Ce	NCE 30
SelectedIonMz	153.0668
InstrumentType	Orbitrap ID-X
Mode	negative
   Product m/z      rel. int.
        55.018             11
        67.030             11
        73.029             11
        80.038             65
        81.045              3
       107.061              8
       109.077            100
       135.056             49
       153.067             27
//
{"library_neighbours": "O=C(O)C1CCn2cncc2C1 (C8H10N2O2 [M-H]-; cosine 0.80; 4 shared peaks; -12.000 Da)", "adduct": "[M-H]-", "neutral_mass": "154.0742", "candidate_formulas": "C7H10N2O2 (-1.0 ppm)", "formula": "C7H10N2O2", "neutral_losses": "H2O (water) to 135.056, CO2 (carbon dioxide) to 109.077, CH2O2 (formic acid (or H2O + CO)) to 107.061", "smiles": "CC(Cc1cnc[nH]1)C(=O)O"}
